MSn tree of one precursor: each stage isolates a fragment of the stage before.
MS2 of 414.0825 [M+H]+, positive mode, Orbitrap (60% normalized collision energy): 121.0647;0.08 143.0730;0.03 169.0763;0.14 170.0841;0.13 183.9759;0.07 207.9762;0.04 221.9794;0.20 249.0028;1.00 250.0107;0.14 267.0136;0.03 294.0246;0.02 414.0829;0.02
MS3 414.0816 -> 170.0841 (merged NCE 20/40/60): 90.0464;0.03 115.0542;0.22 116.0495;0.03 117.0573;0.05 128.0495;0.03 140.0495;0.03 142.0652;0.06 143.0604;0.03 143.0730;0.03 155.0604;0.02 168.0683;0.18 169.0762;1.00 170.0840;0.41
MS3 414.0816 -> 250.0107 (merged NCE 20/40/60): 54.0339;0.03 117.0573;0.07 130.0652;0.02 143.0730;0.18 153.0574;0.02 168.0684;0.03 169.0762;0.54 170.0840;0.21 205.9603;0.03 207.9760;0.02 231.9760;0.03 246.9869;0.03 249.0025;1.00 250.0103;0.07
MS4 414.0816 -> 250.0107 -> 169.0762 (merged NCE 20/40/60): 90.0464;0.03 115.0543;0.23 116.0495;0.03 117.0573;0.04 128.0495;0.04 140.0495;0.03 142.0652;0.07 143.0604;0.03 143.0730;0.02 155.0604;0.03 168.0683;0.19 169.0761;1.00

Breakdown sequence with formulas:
C20H21BrN3O2+ -(C9H11BrNO2)-> C11H10N2+
C20H21BrN3O2+ -(C9H10NO2)-> C11H11BrN2+ -(BrH2)-> C11H9N2+
Identify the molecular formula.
C20H20BrN3O2
Substance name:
(Rac)-NMDAR antagonist 1
Elucidated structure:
O=C(NCCc1ccc(O)cc1)C1CCC2=Nc3ccc(Br)cc3CN21
